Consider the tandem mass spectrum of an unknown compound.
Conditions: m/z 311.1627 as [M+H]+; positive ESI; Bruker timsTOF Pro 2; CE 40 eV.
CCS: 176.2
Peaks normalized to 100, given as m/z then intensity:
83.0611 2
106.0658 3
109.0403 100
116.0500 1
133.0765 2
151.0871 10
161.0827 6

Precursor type [M+H]+; M(neutral) = 311.1627 - 1.0073 = 310.1554 Da.
Of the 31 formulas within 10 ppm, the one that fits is C16H18N6O (+3.9 ppm, RDBE 11).
Major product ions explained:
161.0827 C8H9N4+, loss of C8H10N2O
151.0871 C8H11N2O+, loss of C8H8N4
109.0403 C5H5N2O+, loss of C11H14N4
Bond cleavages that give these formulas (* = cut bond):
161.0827 *Nc1cccc(-c2cn[nH]n2)c1
151.0871 *C(=O)c1cn(C(C)C)nc1C
109.0403 *C(=O)c1cn(*)nc1C
Structure: Cc1nn(C(C)C)cc1C(=O)Nc1cccc(-c2cn[nH]n2)c1 (C16H18N6O).
